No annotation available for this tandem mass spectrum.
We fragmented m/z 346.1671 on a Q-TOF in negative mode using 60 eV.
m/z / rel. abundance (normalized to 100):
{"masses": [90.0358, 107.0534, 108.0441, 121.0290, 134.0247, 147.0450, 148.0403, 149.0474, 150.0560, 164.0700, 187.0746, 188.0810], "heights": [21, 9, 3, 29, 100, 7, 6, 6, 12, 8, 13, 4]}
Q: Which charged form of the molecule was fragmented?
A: [M-H]-
Q: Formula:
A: C19H25NO5
Q: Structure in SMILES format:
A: COc1ccc(CN(C)C(=O)C2(C(=O)O)CC3(CCC3)C2)c(OC)c1
